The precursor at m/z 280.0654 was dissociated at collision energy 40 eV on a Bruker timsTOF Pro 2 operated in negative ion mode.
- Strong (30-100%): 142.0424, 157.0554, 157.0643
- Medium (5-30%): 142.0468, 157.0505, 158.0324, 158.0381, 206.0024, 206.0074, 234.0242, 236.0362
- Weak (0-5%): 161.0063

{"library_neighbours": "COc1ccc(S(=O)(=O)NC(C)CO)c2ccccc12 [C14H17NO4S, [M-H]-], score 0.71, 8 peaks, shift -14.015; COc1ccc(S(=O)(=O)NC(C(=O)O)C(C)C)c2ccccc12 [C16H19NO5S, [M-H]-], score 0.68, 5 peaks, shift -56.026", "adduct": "[M-H]-", "neutral_mass": "281.0722", "candidate_formulas": "C13H15NO4S (+1.8 ppm), C16H12ClN3 (+2.5 ppm), C9H15NO9 (-7.1 ppm); 31 CHNOPSFCl formulas within 10 ppm", "formula": "C13H15NO4S", "groups": "alcohol; methoxy; sulfonamide; benzene ring", "name": "N-(2-hydroxyethyl)-6-methoxynaphthalene-2-sulfonamide", "smiles": "COc1ccc2cc(S(=O)(=O)NCCO)ccc2c1"}
